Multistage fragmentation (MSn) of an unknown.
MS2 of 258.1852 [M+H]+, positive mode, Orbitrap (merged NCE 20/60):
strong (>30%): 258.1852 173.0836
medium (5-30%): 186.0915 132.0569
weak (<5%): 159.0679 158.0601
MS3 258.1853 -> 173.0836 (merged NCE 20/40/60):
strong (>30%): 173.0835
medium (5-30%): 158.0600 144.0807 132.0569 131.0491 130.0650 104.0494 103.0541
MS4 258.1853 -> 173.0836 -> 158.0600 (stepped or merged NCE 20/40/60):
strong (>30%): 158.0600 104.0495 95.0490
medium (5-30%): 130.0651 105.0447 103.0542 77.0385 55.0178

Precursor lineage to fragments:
C17H24NO+ -(C6H13)-> C11H11NO+ -(CH3)-> C10H8NO+
Formula: C17H23NO
Class: Organoheterocyclic compounds > Quinolines and derivatives
Smiles: CCCCCCCc1cc(=O)c2ccccc2n1C
Name: Schinifoline
